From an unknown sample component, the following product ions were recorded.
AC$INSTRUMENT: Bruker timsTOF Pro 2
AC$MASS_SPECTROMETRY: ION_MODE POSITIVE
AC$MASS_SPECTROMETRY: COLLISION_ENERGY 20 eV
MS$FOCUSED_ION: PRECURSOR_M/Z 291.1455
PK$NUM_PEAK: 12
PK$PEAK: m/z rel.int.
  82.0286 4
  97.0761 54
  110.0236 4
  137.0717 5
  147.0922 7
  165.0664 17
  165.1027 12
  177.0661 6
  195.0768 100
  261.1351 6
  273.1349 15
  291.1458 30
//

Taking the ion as [M+H]+, the neutral mass is 291.1455 - 1.0073 = 290.1382 Da.
How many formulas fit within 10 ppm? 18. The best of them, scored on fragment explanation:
C14H18N4O3 +1.1 ppm, 100%
C12H20F2N4S +1.9 ppm, 70%
C9H21F3N4OS -2.0 ppm, 44%
C9H19ClN8O +4.1 ppm, 97%
C8H19N8O2P +4.7 ppm, 56%
Fragment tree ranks C14H18N4O3 first (+1.1 ppm, RDBE 8).
Peak-by-peak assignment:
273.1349 C14H17N4O2+, loss of water (H2O)
261.1351 C13H17N4O2+, loss of formaldehyde (CH2O)
195.0768 C9H11N2O3+, loss of C5H8N2
177.0661 C9H9N2O2+, loss of C5H10N2O
165.1027 C9H13N2O+, loss of C5H6N2O2
165.0664 C8H9N2O2+, loss of C6H10N2O
147.0922 C9H11N2+, loss of C5H8N2O3
137.0717 C7H9N2O+, loss of C7H10N2O2
97.0761 C5H9N2+, loss of C9H10N2O3
Fragment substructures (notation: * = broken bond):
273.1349 *CCC(NC(=O)c1cc(C)no1)C(*)c1cnn(C)c1C
261.1351 *CC(NC(=O)c1cc(C)no1)C(*)c1cnn(C)c1C
195.0768 *C1OCCC1NC(=O)c1cc(C)no1
165.1027 *C1CCOC1c1cnn(C)c1C
What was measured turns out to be n1oc(C(=O)NC2CCOC2c2cnn(C)c2C)cc1C, i.e. C14H18N4O3.
